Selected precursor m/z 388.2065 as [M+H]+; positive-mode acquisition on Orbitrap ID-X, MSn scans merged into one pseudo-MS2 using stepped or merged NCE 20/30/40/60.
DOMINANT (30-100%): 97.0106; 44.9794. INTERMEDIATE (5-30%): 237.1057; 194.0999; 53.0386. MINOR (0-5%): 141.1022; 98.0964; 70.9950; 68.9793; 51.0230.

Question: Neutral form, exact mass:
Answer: 387.1980
Question: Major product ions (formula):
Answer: 237.1057 C12H17N2OS+; 97.0106 C5H5S+; 53.0386 C4H5+
Question: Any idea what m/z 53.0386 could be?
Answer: C4H5+
Question: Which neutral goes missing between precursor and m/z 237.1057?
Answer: C9H13NO
Question: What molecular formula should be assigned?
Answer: C21H29N3O2S
Question: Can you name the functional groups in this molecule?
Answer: methoxy, tertiary amine, urea, benzene ring, piperidine, thiophene
Question: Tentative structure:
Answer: COc1ccc(CCNC(=O)NCC2CCN(Cc3ccsc3)CC2)cc1
